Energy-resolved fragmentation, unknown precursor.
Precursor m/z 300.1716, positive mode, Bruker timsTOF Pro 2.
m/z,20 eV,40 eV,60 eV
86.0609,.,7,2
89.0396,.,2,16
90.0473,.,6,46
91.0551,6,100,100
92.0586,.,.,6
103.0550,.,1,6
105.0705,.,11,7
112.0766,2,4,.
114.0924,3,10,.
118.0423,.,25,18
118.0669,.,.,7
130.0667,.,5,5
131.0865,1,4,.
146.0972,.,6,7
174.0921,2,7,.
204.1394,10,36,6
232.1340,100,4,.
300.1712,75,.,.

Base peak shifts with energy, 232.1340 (C14H18NO2+) first, then 91.0551 (C7H7+) at the top of the ramp.
What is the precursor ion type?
[M+H]+
Give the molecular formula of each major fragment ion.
232.1340 C14H18NO2+; 204.1394 C13H18NO+; 114.0924 C6H12NO+; 91.0551 C7H7+; 90.0473 C7H6+; 89.0396 C7H5+
Anyone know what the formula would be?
C17H21N3O2
Annotated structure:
CC1CN(C(=O)c2ccc(Cn3ccnc3)cc2)CC(C)O1
